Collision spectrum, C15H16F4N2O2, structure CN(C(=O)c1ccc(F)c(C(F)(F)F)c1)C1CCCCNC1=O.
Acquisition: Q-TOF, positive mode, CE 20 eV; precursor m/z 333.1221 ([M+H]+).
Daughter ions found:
mz: 84.081 98.097 125.108 141.103 191.012 274.085 315.112 333.122
Relative: 74 3 11 3 33 3 3 100
